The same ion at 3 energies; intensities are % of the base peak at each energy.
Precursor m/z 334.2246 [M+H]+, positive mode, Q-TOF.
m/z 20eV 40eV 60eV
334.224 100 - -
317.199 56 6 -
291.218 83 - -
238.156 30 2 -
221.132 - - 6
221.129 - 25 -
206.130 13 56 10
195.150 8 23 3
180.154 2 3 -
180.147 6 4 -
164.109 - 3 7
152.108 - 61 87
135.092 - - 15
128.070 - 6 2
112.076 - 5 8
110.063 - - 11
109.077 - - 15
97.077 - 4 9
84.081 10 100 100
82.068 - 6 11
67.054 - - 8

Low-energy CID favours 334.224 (C17H28N5O2+), whereas high-energy CID favours 84.081 (C5H10N+).
{"formula": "C17H27N5O2", "smiles": "C1CCC(C(=O)N2CCCC2Cn2nc(C)cc2C)CN1C(N)=O", "name": "3-{2-[(3,5-dimethyl-1H-pyrazol-1-yl)methyl]pyrrolidine-1-carbonyl}piperidine-1-carboxamide"}
